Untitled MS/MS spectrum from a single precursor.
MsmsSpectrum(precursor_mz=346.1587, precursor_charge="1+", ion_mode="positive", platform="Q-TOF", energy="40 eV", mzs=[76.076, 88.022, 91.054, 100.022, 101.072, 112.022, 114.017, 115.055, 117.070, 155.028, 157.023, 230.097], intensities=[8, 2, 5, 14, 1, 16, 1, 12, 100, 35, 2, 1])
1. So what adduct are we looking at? [M+H]+
2. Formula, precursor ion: C18H24N3O2S+
3. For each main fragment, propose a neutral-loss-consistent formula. 155.028 C6H7N2OS+; 117.070 C9H9+; 112.022 C5H6NS+
4. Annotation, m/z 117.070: C9H9+
5. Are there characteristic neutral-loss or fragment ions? 91.054 = benzyl/tropylium
6. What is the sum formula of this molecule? C18H23N3O2S
7. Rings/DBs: 9
8. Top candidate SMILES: Cc1ncc(CNC(=O)N(CCCO)C2CCc3ccccc32)s1
9. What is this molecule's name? 1-(2,3-dihydro-1H-inden-1-yl)-1-(3-hydroxypropyl)-3-[(2-methyl-1,3-thiazol-5-yl)methyl]urea
